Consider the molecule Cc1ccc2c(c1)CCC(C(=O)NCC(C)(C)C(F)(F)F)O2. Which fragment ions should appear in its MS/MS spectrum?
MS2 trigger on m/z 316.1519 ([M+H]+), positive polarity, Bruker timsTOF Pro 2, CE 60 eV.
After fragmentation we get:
ABUNDANT, > 30 %: [77.039 91.055 117.070 119.086]
LESS ABUNDANT, 5–30 %: [93.070 103.055 104.062 105.070 115.055 121.065 132.057 147.081]
Ion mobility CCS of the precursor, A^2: 171.4
